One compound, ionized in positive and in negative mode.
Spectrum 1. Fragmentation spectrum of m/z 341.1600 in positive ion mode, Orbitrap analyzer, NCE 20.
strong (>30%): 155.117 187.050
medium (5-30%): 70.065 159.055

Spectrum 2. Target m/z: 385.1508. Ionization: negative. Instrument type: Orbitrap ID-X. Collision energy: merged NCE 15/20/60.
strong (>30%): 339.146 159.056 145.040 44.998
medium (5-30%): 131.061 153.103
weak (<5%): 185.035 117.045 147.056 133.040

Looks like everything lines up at 340.1527 from 341.1600 as [M+H]+; 340.1526 from 385.1508 as [M+HCOO]- neutral.
Q: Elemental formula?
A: C18H20N4O3
Q: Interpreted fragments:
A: from the [M+H]+ precursor, 187.050 C10H7N2O2+, 159.055 C9H7N2O+, 155.117 C8H15N2O+, 70.065 C4H8N+
Q: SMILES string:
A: O=C(NC1CC1)C1CCCN1C(=O)Cn1c(=O)cnc2ccccc21
